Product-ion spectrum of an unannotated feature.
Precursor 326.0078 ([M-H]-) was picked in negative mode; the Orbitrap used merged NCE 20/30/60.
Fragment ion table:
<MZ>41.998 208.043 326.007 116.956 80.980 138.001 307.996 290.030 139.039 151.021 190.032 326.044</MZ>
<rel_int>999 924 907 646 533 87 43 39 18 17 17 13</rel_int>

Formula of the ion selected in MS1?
C14H13ClNO2S2-
Key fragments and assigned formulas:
208.043 C10H10NO2S-, 138.001 C6H4NOS-, 116.956 C4H2ClS-, 80.980 C4HS-, 41.998 CNO-
What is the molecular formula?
C14H14ClNO2S2
Functional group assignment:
amide, alcohol, thiophene, aryl chloride
Which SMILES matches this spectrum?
O=C(NCC1(O)CCCc2sccc21)c1ccc(Cl)s1
